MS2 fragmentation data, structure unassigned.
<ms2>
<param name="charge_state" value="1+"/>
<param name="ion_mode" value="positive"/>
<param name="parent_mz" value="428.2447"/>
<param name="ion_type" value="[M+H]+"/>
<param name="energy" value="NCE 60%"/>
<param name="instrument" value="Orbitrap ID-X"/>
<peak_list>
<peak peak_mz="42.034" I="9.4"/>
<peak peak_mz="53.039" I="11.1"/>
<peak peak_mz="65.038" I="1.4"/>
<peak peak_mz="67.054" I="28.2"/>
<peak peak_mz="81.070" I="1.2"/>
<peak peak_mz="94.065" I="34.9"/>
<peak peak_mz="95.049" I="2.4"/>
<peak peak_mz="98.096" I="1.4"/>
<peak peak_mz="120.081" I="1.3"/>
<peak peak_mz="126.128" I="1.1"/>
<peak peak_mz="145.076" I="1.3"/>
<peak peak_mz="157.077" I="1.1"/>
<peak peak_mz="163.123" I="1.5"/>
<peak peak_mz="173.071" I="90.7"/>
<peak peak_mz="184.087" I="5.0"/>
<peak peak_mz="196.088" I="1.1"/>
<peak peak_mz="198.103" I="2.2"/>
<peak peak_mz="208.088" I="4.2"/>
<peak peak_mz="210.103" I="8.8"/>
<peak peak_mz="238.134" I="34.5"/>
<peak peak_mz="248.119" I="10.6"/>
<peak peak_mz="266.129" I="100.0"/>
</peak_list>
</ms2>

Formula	C26H29N5O
Smiles	O=C(C1CCCN(c2ccc(-c3ccccc3)nn2)C1)N1CCN(c2ccccc2)CC1
